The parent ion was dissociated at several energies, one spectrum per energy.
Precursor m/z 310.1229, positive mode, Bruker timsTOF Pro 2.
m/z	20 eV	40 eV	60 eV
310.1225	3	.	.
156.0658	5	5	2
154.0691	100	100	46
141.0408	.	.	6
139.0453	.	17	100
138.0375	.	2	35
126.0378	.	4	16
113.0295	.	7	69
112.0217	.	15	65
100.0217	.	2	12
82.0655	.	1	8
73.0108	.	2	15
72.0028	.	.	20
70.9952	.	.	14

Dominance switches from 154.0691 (C8H12NS+) to 139.0453 (C7H9NS+) across the collision energy range.
Precursor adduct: [M+H]+
Formula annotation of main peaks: 154.0691 C8H12NS+; 139.0453 C7H9NS+; 138.0375 C7H8NS+; 126.0378 C6H8NS+; 100.0217 C4H6NS+
Neutral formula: C14H19N3O3S
What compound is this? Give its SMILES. CCOc1cc(C(=O)NC(C)(CC)c2nc(C)cs2)on1
Name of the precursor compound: 3-ethoxy-N-[2-(4-methyl-1,3-thiazol-2-yl)butan-2-yl]-1,2-oxazole-5-carboxamide
